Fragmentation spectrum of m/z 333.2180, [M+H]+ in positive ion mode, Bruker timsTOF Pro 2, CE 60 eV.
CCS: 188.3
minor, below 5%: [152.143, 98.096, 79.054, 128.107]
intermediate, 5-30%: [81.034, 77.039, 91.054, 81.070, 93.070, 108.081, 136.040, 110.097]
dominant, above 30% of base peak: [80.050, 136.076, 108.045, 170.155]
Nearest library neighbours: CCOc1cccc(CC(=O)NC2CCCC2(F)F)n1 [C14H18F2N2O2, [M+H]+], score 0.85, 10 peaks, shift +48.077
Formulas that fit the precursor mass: C19H28N2O3 (+2.2 ppm), C9H26F2N8O3 (+3.4 ppm), C13H29N6O2P (+5.3 ppm); 19 CHNOPSFCl formulas within 10 ppm
Formula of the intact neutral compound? C19H28N2O3
Functional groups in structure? amide; pyridine; piperidine
SMILES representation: CCOc1cccc(CC(=O)N2CCC(C3CCCCO3)CC2)n1
What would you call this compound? 2-(6-ethoxypyridin-2-yl)-1-[4-(oxan-2-yl)piperidin-1-yl]ethan-1-one
